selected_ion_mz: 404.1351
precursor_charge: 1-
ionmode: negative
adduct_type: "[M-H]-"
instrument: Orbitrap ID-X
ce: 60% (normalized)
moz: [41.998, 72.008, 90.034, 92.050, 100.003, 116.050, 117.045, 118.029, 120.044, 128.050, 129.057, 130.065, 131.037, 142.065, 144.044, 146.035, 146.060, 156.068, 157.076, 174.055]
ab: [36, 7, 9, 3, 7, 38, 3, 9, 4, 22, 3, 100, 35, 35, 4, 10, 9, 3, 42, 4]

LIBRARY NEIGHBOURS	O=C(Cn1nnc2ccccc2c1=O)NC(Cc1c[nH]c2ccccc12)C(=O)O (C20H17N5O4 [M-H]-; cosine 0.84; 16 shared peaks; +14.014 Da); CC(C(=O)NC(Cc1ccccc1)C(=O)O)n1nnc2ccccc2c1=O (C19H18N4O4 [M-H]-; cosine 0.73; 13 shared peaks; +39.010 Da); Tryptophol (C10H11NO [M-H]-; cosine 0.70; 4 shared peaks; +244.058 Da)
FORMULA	C21H19N5O4
FRAGMENTS	157.076 C10H9N2-; 142.065 C10H8N-; 130.065 C9H8N-; 116.050 C8H6N-; 41.998 CNO-
DIAGNOSTIC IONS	41.998 = cyanate
SMILES	CC(C(=O)NC(Cc1c[nH]c2ccccc12)C(=O)O)n1nnc2ccccc2c1=O
